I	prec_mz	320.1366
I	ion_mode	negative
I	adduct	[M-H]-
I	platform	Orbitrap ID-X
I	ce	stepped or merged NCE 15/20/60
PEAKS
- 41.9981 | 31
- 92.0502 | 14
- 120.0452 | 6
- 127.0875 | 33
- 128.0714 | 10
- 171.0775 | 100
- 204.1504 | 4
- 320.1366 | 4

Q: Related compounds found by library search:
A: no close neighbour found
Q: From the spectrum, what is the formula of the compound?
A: C14H19N5O4
Q: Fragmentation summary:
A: 171.0775 C7H11N2O3-; 128.0714 C6H10NO2-; 127.0875 C6H11N2O-; 120.0452 C7H6NO-; 92.0502 C6H6N-; 41.9981 CNO-
Q: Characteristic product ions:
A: 41.9981 = cyanate
Q: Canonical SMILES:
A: [N-]=[N+]=Nc1ccccc1COC(=O)NCCCCC(N)C(=O)O
